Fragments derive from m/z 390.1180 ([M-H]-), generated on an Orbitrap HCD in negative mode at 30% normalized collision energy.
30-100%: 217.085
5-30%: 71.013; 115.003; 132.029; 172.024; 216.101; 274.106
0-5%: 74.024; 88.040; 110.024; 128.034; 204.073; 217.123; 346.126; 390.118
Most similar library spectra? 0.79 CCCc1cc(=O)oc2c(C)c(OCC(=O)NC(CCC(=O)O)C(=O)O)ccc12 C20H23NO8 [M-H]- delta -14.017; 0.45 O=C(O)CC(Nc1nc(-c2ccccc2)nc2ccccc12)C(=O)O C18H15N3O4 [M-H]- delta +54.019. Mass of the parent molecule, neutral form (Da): 391.1267. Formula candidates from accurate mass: C16H21N7OS2 (+1.0 ppm), C19H21NO8 (-3.7 ppm), C15H26ClN5OS2 (-3.7 ppm), C15H32Cl2NO2PS (-4.0 ppm); 65 CHNOPSFCl formulas within 5 ppm. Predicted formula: C19H21NO8. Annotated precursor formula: C19H20NO8-. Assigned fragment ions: 274.106 C15H16NO4-, 217.085 C13H13O3-, 216.101 C13H14NO2-, 172.024 C6H6NO5-, 132.029 C4H6NO4-, 115.003 C4H3O4-, 74.024 C2H4NO2-, 71.013 C3H3O2-. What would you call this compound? EiM07-16913. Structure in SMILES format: c1(=O)cc(CCC)c2ccc(OCC(=O)NC(CC(=O)O)C(=O)O)c(C)c2o1.
